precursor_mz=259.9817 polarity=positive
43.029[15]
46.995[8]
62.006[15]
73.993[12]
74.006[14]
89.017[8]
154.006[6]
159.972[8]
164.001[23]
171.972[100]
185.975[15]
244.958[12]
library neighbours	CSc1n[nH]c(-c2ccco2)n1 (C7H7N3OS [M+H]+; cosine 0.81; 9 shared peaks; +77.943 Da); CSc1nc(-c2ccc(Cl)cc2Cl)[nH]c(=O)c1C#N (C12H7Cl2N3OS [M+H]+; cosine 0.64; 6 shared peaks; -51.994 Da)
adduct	[M+H]+
neutral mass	258.9738
formula	C9H7Cl2N3S
fragments	244.958 C8H5Cl2N3S+; 46.995 CH3S+
rdbe	7
smiles	CSc1n[nH]c(-c2ccc(Cl)cc2Cl)n1
instrument	Orbitrap ID-X
collision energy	60% (normalized)
